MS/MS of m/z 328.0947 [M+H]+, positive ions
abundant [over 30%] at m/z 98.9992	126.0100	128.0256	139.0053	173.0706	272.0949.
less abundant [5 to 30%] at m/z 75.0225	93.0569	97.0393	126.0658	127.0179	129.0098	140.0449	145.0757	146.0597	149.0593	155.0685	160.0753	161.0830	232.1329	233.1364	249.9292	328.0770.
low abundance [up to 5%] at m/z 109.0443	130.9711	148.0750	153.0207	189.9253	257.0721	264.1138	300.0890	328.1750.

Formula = C16H14ClN5O
Precursor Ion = C16H15ClN5O+
Fragments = 148.0750 C9H10NO+, 146.0597 C9H8NO+, 75.0225 C6H3+
Smiles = Cc1cccc(NC(=O)c2nnn(-c3ccc(Cl)cc3)n2)c1C
Instrument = Orbitrap ID-X
Collision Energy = stepped or merged NCE 15/20/60
